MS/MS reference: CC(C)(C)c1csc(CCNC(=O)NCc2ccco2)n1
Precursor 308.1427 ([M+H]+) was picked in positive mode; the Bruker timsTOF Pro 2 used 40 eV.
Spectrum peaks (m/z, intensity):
81.0340: 13 = C5H5O+ / 152.0540: 4 = C8H10NS+ / 153.0613: 17 = C8H11NS+ / 155.0765: 9 = C8H13NS+ / 156.0850: 19 = C8H14NS+ / 168.0849: 100 = C9H14NS+ / 170.0819: 5 / 185.1110: 2 = C9H17N2S+ / 211.0908: 56 = C10H15N2OS+ / 213.0874: 4
CCS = 172.7
